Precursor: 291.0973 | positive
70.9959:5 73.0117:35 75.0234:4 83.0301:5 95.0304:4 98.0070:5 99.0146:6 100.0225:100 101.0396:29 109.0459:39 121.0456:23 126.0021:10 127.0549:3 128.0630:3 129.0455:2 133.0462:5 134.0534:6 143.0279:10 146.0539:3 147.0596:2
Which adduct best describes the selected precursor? [M+H]+. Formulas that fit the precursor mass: C15H15FN2OS (+3.8 ppm), C8H19ClN2O7 (+6.7 ppm), C12H13F3N2O3 (+7.6 ppm), C9H18Cl2F2N4 (+8.2 ppm); 43 CHNOPSFCl formulas within 10 ppm. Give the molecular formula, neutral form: C15H15FN2OS. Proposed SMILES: Cc1ncsc1C(=O)NCC1(c2ccc(F)cc2)CC1. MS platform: Bruker timsTOF Pro 2. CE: 60 eV. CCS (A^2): 169.8.
